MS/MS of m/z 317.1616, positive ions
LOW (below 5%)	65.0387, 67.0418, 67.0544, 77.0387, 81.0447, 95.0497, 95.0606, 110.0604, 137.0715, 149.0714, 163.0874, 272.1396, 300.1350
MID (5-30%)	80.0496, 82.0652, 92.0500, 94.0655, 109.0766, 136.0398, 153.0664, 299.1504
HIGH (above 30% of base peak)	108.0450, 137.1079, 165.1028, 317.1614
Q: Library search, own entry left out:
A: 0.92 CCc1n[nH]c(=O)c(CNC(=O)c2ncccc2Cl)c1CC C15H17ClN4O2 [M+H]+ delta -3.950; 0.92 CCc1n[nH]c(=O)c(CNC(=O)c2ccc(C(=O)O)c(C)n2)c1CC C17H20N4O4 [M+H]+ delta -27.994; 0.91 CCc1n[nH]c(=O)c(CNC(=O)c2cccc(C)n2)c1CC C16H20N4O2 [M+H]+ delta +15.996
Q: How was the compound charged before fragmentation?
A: [M+H]+
Q: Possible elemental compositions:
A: C9H26ClN6O2P (0.0 ppm), C16H20N4O3 (+2.5 ppm), C14H22F2N4S (+3.2 ppm), C14H17FN8 (-5.4 ppm), C16H20F4N2 (-6.1 ppm); 36 CHNOPSFCl formulas within 10 ppm
Q: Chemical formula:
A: C16H20N4O3
Q: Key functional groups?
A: amide, pyridine
Q: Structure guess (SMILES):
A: C(C)c1n[nH]c(=O)c(CNC(=O)c2cc(C)cc(O)n2)c1CC
Q: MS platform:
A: Bruker timsTOF Pro 2
Q: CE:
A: stepped 20/40/60 eV
Q: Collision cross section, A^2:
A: 177.4
